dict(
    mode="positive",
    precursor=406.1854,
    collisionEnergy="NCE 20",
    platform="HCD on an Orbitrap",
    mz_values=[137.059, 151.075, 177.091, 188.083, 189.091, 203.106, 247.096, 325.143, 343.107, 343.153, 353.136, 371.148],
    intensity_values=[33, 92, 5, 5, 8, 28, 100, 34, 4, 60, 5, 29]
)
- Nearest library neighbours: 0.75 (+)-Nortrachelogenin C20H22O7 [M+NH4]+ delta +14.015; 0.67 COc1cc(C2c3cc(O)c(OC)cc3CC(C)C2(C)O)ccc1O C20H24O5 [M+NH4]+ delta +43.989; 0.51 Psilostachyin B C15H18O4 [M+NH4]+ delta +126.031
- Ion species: [M+NH4]+
- Which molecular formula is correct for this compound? C21H24O7
- What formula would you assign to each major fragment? 343.153 C20H23O5+; 325.143 C20H21O4+; 247.096 C14H15O4+; 151.075 C9H11O2+; 137.059 C8H9O2+
- Into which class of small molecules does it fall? Furanoid lignans
- NPClassifier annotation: Shikimates and Phenylpropanoids; Lignans; Dibenzylbutyrolactone lignans
- Substructures: lactone, phenol, alcohol, methoxy, benzene ring
- Putative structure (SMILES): COc1cc(CC2(O)C(=O)OCC2Cc2ccc(OC)c(OC)c2)ccc1O
- Putative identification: Trachelogenin
- Where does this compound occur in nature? Ipomoea cairica, Trachelospermum axillare, Trachelospermum asiaticum and others
